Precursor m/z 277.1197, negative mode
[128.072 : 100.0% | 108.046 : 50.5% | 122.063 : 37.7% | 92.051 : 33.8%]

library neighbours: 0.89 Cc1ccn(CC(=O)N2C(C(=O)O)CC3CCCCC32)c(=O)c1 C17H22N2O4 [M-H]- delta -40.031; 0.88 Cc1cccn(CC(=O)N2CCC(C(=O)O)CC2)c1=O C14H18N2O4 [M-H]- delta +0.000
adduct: [M-H]-
formula: C14H18N2O4
fragments: 128.072 C6H10NO2-, 122.063 C7H8NO-, 108.046 C6H6NO-
smiles: c1cn(CC(=O)N2CC(C)C(C(=O)O)C2)c(=O)cc1C
instrument: Bruker timsTOF Pro 2
collision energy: 40 eV
ccs: 169.9
